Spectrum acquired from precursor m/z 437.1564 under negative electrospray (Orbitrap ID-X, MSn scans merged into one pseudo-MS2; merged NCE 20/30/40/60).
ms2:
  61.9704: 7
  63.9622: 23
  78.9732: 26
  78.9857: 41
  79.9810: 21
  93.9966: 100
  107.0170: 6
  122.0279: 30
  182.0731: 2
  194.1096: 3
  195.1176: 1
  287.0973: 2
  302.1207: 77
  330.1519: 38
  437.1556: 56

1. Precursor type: [M-H]-
2. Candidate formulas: C15H31N6O3PS2 (0.0 ppm), C21H30N2O4S2 (-2.3 ppm), C13H32ClFN6O3S2 (-3.0 ppm), C21H22N6O5 (-3.4 ppm); 113 CHNOPSFCl formulas within 5 ppm
3. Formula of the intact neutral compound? C21H30N2O4S2
4. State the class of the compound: Benzene and substituted derivatives / Biphenyls and derivatives
5. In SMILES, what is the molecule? CS(=O)(=O)NCCc1ccc(-c2ccc(C(C)CNS(=O)(=O)C(C)C)cc2)cc1
6. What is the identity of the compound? Mibampator
